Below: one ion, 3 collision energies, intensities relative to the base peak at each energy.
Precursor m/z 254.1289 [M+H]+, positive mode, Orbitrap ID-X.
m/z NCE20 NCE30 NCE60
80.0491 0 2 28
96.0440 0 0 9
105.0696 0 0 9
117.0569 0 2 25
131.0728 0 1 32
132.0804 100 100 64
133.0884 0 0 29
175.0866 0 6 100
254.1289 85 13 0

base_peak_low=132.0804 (C9H10N+); base_peak_high=175.0866 (C10H11N2O+)
- What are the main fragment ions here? 175.0866 C10H11N2O+; 133.0884 C9H11N+; 132.0804 C9H10N+; 131.0728 C9H9N+; 117.0569 C8H7N+; 80.0491 C5H6N+
- Molecular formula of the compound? C15H15N3O
- Report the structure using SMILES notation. O=C(NCc1ccc(C2CC2)nc1)c1ccccn1
